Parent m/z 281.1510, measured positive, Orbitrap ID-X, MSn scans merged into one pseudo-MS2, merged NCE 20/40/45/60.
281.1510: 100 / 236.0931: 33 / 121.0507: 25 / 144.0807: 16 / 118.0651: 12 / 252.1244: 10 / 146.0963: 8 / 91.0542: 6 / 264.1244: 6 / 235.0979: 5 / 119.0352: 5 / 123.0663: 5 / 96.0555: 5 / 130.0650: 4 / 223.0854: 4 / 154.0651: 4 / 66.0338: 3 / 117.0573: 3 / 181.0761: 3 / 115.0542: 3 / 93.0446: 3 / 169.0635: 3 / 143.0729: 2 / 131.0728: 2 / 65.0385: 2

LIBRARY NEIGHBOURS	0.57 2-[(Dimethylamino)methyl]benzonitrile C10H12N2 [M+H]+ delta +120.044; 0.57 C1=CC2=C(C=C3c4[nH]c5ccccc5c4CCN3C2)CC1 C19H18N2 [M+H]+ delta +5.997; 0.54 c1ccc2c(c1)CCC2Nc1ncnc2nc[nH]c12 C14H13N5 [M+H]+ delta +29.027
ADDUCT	[M+H]+
NEUTRAL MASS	280.1436
FORMULA	C15H16N6
DIAGNOSTIC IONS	91.0542 = benzyl/tropylium
SMILES	NCCC1CN(c2ncnc3[nH]ncc23)c2ccccc21
